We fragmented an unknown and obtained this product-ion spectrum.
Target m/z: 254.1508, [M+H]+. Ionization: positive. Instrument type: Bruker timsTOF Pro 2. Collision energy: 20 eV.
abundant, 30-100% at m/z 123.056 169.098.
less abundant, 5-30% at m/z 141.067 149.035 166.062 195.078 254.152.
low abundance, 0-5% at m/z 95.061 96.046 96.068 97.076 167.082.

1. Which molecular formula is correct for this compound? C12H19N3O3
2. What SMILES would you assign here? CCOC(=O)c1cc(NC(=O)NC(C)C)cn1C
